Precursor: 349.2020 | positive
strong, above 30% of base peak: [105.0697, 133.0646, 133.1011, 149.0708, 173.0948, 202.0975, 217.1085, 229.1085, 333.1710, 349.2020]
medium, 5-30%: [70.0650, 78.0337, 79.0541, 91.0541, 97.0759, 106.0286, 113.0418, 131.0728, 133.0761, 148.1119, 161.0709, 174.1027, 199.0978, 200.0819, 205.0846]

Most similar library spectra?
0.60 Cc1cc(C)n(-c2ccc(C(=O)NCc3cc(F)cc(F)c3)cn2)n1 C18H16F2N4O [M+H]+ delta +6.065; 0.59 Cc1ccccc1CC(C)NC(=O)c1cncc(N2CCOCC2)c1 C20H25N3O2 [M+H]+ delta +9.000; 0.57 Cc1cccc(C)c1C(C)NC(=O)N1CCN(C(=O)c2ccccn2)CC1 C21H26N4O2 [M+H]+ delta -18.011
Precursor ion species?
[M+H]+
What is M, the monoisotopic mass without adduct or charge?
348.1950
Possible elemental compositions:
C21H24N4O (-0.8 ppm), C13H26ClFN8 (-1.7 ppm), C18H25FN4O2 (-4.1 ppm); 17 CHNOPSFCl formulas within 5 ppm
Deduce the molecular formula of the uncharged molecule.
C21H24N4O
Exercise: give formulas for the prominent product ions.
333.1710 C20H21N4O+; 202.0975 C11H12N3O+; 173.0948 C10H11N3+; 133.1011 C10H13+; 105.0697 C8H9+
Annotated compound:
6-(3,5-DIMETHYL-1H-PYRAZOL-1-YL)-N-{[4-(PROPAN-2-YL)PHENYL]METHYL}PYRIDINE-3-CARBOXAMIDE
What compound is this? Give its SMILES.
Cc1cc(C)n(-c2ccc(C(=O)NCc3ccc(C(C)C)cc3)cn2)n1
MS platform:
Orbitrap ID-X
Collision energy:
NCE 60%
